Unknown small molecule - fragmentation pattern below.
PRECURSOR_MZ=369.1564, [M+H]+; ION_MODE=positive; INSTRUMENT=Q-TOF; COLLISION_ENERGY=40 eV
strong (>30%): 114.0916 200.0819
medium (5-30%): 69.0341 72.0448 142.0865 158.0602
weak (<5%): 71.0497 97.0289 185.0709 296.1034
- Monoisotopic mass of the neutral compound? 368.1485
- Ion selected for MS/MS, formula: C19H21N4O4+
- For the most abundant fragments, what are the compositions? 200.0819 C11H10N3O+; 158.0602 C10H8NO+; 142.0865 C7H12NO2+; 114.0916 C6H12NO+; 72.0448 C3H6NO+
- Which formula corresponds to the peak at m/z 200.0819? C11H10N3O+
- For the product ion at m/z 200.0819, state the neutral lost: C8H11NO3
- Formula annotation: C19H20N4O4
- rdbe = 12
- What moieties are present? amide; methoxy; benzene ring; pyridine
- SMILES: CN(C)C(=O)C1CCC(c2nc(-c3ccc4cc(OC)ccc4n3)no2)O1
